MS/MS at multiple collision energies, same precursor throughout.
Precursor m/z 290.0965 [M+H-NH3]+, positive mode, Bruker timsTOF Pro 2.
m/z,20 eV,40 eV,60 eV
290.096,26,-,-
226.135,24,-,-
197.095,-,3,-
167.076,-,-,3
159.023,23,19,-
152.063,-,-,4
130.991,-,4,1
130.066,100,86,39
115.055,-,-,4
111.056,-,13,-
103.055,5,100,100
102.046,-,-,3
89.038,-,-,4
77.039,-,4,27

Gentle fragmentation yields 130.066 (C9H8N+) as the main ion, while stronger fragmentation makes 103.055 (C8H7+) the main ion.
FRAGMENTS: 130.066 C9H8N+; 103.055 C8H7+; 77.039 C6H5+
FORMULA: C14H18N4O2S
SMILES: CCn1nccc1S(=O)(=O)NC1Cc2ccccc2C1N
NAME: N-[(1R,2R)-1-amino-2,3-dihydro-1H-inden-2-yl]-1-ethyl-1H-pyrazole-5-sulfonamide
